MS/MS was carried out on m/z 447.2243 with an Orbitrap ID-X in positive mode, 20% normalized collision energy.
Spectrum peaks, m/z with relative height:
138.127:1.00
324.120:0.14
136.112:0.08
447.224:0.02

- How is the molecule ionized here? [M+H-H2O]+
- What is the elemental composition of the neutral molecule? C28H30F2N2O2
- What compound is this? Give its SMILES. CC1(C)C=C(CN2CC(=Cc3ccc(F)cc3)C(=O)C(=Cc3ccc(F)cc3)C2)C(C)(C)N1O
